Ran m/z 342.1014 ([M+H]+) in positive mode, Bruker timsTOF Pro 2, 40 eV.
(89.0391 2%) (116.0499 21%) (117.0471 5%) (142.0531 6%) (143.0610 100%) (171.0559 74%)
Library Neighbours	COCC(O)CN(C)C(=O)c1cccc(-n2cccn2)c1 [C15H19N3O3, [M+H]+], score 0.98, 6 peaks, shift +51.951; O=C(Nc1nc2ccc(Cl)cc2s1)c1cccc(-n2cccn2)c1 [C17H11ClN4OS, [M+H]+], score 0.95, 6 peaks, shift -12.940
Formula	C18H16ClN3O2
Smiles	COc1cc(Cl)c(C)cc1NC(=O)c1cccc(-n2cccn2)c1
